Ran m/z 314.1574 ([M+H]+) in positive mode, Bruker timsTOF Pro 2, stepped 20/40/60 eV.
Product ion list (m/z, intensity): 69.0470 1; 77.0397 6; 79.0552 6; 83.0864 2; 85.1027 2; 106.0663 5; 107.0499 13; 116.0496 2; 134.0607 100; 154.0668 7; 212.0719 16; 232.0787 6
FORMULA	C16H21F2NO3
SMILES	Cc1cccc(OC(F)F)c1NC(=O)COC1CCCCC1
